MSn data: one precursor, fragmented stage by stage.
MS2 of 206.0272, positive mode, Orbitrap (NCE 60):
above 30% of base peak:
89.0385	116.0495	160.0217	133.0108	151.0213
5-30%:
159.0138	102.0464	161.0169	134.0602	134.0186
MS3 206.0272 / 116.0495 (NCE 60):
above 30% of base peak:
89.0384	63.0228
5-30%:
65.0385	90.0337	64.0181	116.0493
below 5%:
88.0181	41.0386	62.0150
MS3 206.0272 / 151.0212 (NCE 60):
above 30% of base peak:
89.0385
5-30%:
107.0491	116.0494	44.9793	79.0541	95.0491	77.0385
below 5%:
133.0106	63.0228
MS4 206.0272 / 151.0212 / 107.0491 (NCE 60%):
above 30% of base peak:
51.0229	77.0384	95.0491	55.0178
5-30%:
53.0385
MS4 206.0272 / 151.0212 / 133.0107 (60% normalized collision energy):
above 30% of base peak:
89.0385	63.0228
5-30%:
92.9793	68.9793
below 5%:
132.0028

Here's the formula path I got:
C10H8NO2S+, minus C2HNO gives C8H7OS+, minus CS gives C7H7O+
C10H8NO2S+, minus C2HNO gives C8H7OS+, minus H2O gives C8H5S+
Question: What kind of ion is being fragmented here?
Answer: [M+H]+
Question: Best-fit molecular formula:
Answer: C10H7NO2S
Question: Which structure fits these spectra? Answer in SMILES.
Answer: O=C(O)c1nc(-c2ccccc2)cs1
Question: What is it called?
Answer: 4-PHENYLTHIAZOLE-2-CARBOXYLIC ACID
